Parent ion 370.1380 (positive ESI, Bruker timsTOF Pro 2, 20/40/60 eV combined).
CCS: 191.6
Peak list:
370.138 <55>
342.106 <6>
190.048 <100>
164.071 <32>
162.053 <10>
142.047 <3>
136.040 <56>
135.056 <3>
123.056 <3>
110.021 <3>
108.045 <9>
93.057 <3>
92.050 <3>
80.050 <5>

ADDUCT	[M+H]+
FORMULA	C17H18F3N3O3
SMILES	CCOc1nc(C)ccc1C(=O)NCc1ccc(OCC(F)(F)F)nc1
NAME	2-ethoxy-6-methyl-N-{[6-(2,2,2-trifluoroethoxy)pyridin-3-yl]methyl}pyridine-3-carboxamide
